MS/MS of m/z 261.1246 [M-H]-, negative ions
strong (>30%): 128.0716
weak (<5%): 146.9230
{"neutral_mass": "262.1317", "candidate_formulas": "C14H18N2O3 (+0.5 ppm), C9H19ClN6O (+3.8 ppm), C11H19FN2O4 (-3.8 ppm), C8H19N6O2P (+4.4 ppm); 6 CHNOPSFCl formulas within 5 ppm", "formula": "C14H18N2O3", "fragments": "128.0716 C6H10NO2-", "groups": "carboxylic acid; urea; benzene ring; piperidine", "smiles": "C(=O)(O)C1CCCN(C(=O)Nc2cccc(C)c2)C1", "instrument": "Orbitrap ID-X", "collision_energy": "20% (normalized)"}
